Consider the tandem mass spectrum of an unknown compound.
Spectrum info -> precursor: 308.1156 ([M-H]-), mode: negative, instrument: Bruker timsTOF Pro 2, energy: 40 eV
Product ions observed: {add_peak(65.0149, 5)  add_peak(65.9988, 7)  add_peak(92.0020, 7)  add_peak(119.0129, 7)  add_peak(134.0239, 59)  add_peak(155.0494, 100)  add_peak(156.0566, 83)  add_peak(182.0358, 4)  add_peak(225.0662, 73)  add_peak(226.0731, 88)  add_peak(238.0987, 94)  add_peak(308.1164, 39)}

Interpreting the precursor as [M-H]- gives M = 308.1156 + 1.0073, i.e. 309.1229 Da.
31 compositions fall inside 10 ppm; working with C16H15N5O2 (+1.0 ppm; RDBE 12).
Peak-by-peak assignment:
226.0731 C11H8N5O-, loss of C5H6O
155.0494 C11H7O-, loss of C5H7N5O
Explained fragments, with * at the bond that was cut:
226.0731 *Nc1ccc(-n2ncc3c(=O)[nH]cnc32)cc1
Formula C16H15N5O2 - structure CC1CC1C(=O)Nc1ccc(-n2ncc3c(=O)[nH]cnc32)cc1.
